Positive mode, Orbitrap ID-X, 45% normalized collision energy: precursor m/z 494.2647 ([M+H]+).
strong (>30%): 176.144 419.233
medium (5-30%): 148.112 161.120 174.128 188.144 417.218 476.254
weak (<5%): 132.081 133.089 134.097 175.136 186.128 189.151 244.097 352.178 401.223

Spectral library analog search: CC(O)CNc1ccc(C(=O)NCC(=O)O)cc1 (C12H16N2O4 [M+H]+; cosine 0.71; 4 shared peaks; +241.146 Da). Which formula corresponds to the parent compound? C28H35N3O5. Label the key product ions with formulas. 476.254 C28H34N3O4+, 419.233 C26H31N2O3+, 188.144 C13H18N+, 176.144 C12H18N+, 148.112 C10H14N+. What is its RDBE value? 13. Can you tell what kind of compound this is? Organoheterocyclic compounds / Azaspirodecane derivatives. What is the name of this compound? Paraherquamide. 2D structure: CN1C(=O)C23CC4C1(CN2CCC3(C)O)CC1(C(=O)Nc2c1ccc1c2OC=CC(C)(C)O1)C4(C)C. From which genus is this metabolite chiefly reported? Penicillium.
